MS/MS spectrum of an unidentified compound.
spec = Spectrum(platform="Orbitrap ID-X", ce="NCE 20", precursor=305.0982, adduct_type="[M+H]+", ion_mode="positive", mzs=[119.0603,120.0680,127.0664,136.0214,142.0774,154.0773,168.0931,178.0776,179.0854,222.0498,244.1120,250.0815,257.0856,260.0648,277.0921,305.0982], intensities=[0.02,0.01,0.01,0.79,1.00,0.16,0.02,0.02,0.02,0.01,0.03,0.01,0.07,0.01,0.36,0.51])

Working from [M+H]+: M = 305.0982 - 1.0073 = 304.0909 Da.
We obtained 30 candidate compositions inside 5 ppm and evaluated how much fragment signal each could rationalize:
C7H12F4N6O3 +0.7 ppm, 61%
C13H13FN6S +0.9 ppm, 100%
C12H15ClF2N4O +2.2 ppm, 67%
C10H14F2N6OS -2.8 ppm, 82%
C13H13FN6S is favoured by the fragmentation data (+0.9 ppm; RDBE 10).
How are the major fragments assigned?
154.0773 C7H9FN3+, loss of C6H5N3S
142.0774 C6H9FN3+, loss of C7H5N3S
Cleaved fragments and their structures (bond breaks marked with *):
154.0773 *CNc1ncnc(CC)c1F
142.0774 *Nc1ncnc(CC)c1F
Identified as CCc1ncnc(NCc2cn(-c3cccs3)nn2)c1F (molecular formula C13H13FN6S).
